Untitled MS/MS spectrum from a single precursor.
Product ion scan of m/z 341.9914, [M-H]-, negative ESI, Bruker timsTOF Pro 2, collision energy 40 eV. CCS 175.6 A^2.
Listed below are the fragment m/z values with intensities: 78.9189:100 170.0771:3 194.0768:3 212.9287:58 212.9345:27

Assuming [M-H]-, subtracting the adduct gives 341.9914 + 1.0073 = 342.9987 Da for the neutral.
The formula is C12H14BrN3O2S (-1.0 ppm, RDBE 7).
Fragment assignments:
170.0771 C7H12N3S-, loss of C5HBrO2
78.9189 Br-, loss of C12H13N3O2S; bromide
Fragmentation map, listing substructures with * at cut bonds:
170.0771 *Nc1nnc(C(CC)CC)s1
What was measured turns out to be CCC(CC)c1nnc(NC(=O)c2ccc(Br)o2)s1, i.e. C12H14BrN3O2S.
